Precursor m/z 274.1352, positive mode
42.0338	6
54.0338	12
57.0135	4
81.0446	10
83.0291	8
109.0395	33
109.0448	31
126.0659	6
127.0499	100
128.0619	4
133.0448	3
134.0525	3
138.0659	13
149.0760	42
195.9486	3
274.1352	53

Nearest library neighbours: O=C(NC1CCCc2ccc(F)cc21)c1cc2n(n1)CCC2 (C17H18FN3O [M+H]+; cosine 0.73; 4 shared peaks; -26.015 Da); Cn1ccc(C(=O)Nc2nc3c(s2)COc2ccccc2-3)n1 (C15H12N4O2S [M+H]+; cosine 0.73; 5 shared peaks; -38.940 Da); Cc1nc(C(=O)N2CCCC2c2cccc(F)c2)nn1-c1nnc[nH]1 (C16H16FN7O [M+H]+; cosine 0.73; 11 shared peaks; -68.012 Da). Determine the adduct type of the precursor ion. [M+H]+. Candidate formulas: C7H18ClF2N7 (-0.4 ppm), C15H16FN3O (+0.7 ppm), C17H20ClN (-1.8 ppm); 6 CHNOPSFCl formulas within 5 ppm. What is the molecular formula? C15H16FN3O. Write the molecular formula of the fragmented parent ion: C15H17FN3O+. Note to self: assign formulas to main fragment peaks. 149.0760 C10H10F+; 138.0659 C6H8N3O+; 126.0659 C5H8N3O+; 109.0448 C7H6F+; 109.0395 C5H5N2O+; 81.0446 C4H5N2+; 54.0338 C3H4N+; 42.0338 C2H4N+. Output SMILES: Cn1cnc(C(=O)N2CCCC2c2ccc(F)cc2)c1. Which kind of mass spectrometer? Orbitrap ID-X, MSn scans merged into one pseudo-MS2. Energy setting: NCE 20/30/40/60 merged.
